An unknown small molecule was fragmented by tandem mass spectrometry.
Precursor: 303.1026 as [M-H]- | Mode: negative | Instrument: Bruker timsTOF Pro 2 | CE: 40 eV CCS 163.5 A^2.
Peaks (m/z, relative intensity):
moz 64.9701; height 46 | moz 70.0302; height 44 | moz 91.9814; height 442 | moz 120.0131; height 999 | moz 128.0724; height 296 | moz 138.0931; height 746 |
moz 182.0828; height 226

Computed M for [M-H]-: 303.1026 + 1.0073 = 304.1099
formula_candidates=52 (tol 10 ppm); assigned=C12H20N2O5S; error=+1.9 ppm; rdbe=4
The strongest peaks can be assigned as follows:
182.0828 C9H12NO3-, loss of C3H7NO2S
138.0931 C8H12NO-, loss of C4H7NO4S
128.0724 C6H10NO2-, loss of C6H9NO3S
120.0131 C3H6NO2S-, loss of C9H13NO3
91.9814 CH2NO2S-, loss of C11H17NO3
The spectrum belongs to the C12H20N2O5S compound O=S1(=O)CCCN1CCC(=O)N1CCCC(C(=O)O)C1.
